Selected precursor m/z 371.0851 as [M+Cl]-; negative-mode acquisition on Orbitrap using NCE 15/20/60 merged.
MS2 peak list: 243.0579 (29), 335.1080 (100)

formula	C17H16N6S
smiles	CCc1nc(Nc2cnn(Cc3ccccn3)c2)c2ccsc2n1
